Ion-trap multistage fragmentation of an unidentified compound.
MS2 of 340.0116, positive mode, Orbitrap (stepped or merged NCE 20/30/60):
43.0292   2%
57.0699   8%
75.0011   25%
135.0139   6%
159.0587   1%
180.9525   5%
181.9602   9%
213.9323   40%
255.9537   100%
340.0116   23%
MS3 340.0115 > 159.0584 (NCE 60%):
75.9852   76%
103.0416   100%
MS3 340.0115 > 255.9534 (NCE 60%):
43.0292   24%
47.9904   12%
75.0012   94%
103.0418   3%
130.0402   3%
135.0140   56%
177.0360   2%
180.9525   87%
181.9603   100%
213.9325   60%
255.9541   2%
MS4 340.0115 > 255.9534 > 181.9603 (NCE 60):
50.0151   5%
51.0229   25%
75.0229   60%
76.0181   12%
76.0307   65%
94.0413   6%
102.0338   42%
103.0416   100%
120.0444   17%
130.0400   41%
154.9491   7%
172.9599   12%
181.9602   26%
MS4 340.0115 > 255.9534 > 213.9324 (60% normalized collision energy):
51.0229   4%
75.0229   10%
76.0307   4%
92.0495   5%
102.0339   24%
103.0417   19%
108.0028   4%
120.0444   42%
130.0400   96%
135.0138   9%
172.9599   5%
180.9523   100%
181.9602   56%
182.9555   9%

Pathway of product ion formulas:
C13H15BrN3OS+ -(C5H8O)-> C8H7BrN3S+ -(CH2N2)-> C7H5BrNS+
{"adduct": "[M+H]+", "formula": "C13H14BrN3OS", "smiles": "CC(C)CC(=O)Nc1nc(-c2ccc(Br)cc2)ns1", "name": "N-[3-(4-bromophenyl)-1,2,4-thiadiazol-5-yl]-3-methylbutanamide"}
